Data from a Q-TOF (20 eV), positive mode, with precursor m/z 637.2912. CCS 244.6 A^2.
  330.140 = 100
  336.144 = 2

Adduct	[2M+Na]+
Formula	C13H20F3N3O2
